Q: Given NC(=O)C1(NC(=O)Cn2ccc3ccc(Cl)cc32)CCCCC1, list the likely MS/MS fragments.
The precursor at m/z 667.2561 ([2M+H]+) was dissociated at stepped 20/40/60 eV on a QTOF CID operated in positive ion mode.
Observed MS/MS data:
#mz, Relative, annotation
164.027, 22, C9H7ClN+
289.111, 100, C16H18ClN2O+
317.105, 65, C17H18ClN2O2+
334.132, 45, C17H21ClN3O2+
